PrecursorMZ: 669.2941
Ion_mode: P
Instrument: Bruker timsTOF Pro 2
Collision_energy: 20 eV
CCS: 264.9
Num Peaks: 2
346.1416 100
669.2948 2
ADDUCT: [2M+Na]+
FORMULA: C20H21NO3
FRAGMENTS: 346.1416 C20H21NNaO3+
